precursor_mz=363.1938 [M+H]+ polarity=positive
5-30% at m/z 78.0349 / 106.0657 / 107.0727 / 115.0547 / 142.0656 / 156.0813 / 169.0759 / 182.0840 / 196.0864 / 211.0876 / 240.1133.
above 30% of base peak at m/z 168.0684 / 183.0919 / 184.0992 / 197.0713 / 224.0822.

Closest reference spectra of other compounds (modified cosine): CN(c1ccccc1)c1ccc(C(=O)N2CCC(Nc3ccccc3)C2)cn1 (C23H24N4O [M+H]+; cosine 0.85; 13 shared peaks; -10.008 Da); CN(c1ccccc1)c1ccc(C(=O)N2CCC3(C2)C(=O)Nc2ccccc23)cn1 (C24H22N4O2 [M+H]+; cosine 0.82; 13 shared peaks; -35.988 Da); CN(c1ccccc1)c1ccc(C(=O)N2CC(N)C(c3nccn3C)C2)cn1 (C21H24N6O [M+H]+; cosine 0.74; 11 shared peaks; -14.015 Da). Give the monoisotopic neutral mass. 362.1855. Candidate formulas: C17H31FN2OS2 (+0.9 ppm), C20H22N6O (+2.8 ppm), C10H28FN6O5P (+6.2 ppm), C15H22F4N6 (+6.4 ppm); 53 CHNOPSFCl formulas within 10 ppm. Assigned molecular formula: C20H22N6O. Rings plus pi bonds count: 13. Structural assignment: Cc1nc(C)n(C2CN(C(=O)c3ccc(N(C)c4ccccc4)nc3)C2)n1. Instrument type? Bruker timsTOF Pro 2. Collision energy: 60 eV. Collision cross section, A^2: 199.4.
